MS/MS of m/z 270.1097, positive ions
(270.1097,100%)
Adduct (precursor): [M+Na]+. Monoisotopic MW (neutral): 247.1208. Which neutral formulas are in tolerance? C12H19F2NS (-0.6 ppm), C14H17NO3 (-1.5 ppm), C9H18ClN5O (+2.0 ppm), C8H18N5O2P (+2.7 ppm), C7H14FN7O2 (+4.8 ppm); 7 CHNOPSFCl formulas within 5 ppm. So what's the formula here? C14H17NO3. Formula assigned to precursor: C14H17NNaO3+. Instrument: Orbitrap ID-X. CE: stepped or merged NCE 20/30/60.
